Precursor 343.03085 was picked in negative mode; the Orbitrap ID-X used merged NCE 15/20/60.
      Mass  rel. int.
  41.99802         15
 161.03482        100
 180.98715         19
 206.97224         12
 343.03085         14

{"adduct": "[M-H]-", "neutral_mass": "344.0386", "formula": "C17H13ClN2O2S", "precursor_ion": "C17H12ClN2O2S-", "fragments": "41.99802 CNO-", "diagnostic_ions": "41.99802 = cyanate", "groups": "amide, benzene ring, thiophene, aryl chloride", "smiles": "Cc1ccc2c(Cl)c(C(=O)Nc3ccc(C(N)=O)cc3)sc2c1"}
